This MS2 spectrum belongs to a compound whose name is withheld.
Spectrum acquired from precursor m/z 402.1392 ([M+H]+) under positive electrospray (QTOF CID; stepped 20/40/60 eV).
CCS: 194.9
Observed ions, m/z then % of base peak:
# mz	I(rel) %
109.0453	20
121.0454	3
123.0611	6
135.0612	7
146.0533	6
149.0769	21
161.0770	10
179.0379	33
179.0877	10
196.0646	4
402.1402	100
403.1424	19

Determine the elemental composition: C21H21ClFN3O2
Inferred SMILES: Cn1c(CNC(=O)C2(c3cccc(F)c3)CCOCC2)nc2cc(Cl)ccc21
